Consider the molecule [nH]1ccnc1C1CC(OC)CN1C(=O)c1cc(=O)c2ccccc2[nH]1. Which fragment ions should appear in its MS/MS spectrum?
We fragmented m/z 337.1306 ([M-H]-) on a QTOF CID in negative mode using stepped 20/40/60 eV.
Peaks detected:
# dominant, over 30%
144.046; 187.052; 305.106; 337.132
# intermediate, 5 to 30%
115.043; 143.038; 169.041; 198.044
